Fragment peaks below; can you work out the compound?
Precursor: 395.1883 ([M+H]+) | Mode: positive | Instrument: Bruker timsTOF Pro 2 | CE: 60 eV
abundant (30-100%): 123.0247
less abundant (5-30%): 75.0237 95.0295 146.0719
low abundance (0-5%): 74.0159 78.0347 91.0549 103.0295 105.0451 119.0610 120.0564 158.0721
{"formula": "C22H23FN4O2", "rdbe": "13", "smiles": "N#Cc1cccnc1NC1CCOC1C1CCN(C(=O)c2ccccc2F)CC1"}
